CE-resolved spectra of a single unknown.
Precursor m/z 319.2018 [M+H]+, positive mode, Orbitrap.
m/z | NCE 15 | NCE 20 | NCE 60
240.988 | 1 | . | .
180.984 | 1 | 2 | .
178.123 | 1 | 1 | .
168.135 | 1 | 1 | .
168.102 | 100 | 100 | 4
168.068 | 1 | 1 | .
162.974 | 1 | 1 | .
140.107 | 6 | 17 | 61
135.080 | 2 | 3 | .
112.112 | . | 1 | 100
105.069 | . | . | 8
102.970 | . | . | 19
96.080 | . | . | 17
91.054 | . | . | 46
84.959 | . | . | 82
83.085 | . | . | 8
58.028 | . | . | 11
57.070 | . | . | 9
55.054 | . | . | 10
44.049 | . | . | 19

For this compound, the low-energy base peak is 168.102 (C9H14NO2+) and the high-energy base peak is 112.112 (C7H14N+).
FRAGMENTS	168.102 C9H14NO2+, 140.107 C8H14NO+, 112.112 C7H14N+, 96.080 C6H10N+, 91.054 C7H7+, 58.028 C2H4NO+, 55.054 C4H7+, 44.049 C2H6N+
FORMULA	C18H26N2O3
SMILES	CCOc1ccccc1CNC(=O)CN1CCCCCCC1=O
